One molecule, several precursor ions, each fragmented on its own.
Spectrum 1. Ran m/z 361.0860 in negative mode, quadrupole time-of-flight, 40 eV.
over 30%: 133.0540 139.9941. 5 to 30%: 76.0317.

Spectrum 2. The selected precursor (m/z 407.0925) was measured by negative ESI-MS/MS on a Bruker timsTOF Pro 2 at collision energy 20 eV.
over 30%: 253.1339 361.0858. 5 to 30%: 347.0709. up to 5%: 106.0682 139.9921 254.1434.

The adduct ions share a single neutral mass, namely 362.0933 from 361.0860 as [M-H]-; 362.0943 from 407.0925 as [M+HCOO]-.
{"formula": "C17H18N2O5S", "fragments": "from the [M+HCOO]- precursor, 361.0858 C17H17N2O5S-; 347.0709 C16H15N2O5S-", "smiles": "CNC(=O)c1ccc(S(=O)(=O)N(C)c2ccccc2C(=O)OC)cc1"}
